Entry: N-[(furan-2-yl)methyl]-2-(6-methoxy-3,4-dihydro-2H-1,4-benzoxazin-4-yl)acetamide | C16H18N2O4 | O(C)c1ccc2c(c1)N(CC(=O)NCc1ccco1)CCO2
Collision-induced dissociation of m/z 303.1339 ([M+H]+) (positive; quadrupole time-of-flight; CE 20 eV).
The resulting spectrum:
m/z: 81.0335 101.0714 165.0787 178.0868 222.1003 235.1075 258.1123 303.1332
rel_int: 13 2 4 100 33 3 2 8
annotation: [C5H5O+] [C4H9N2O+] [C9H11NO2+] [C10H12NO2+] [C11H14N2O3+] [C12H15N2O3+] [C15H16NO3+] [C16H19N2O4+]
Ion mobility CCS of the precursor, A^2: 171.2
